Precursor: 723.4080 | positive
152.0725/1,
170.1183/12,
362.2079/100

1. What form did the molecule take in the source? [2M+H]+
2. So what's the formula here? C19H27N3O4
3. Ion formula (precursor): C38H55N6O8+
4. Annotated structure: CCOC(=O)C1CCCN(CC(=O)Nc2ccc(C(=O)N(C)C)cc2)C1
5. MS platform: Bruker timsTOF Pro 2
6. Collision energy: 40 eV
7. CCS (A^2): 279.0
